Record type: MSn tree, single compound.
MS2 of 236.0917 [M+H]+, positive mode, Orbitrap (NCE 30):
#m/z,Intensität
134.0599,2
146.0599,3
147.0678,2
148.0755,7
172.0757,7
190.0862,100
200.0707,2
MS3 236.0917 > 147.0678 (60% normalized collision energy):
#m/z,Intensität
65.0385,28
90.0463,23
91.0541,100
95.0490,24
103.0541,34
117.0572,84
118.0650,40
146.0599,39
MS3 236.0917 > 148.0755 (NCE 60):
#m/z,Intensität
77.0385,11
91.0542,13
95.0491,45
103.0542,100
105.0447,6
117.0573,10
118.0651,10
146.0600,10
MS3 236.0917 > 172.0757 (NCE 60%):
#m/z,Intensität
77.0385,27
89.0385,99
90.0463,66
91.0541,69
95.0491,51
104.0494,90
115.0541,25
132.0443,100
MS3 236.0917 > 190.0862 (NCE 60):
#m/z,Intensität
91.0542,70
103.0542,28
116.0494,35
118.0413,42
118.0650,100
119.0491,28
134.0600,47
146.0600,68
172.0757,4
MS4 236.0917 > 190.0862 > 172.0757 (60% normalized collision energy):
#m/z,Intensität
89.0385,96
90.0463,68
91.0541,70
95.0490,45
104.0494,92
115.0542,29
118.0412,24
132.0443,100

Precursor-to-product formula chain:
C12H14NO4+ -(C3H5O3)-> C9H9NO+
C12H14NO4+ -(C3H4O3)-> C9H10NO+
C12H14NO4+ -(CH4O3)-> C11H10NO+
C12H14NO4+ -(CH2O2)-> C11H12NO2+ -(H2O)-> C11H10NO+
What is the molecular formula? C12H13NO4. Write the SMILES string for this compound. C(C)(O)(CN1Cc2ccccc2C1=O)C(=O)O.
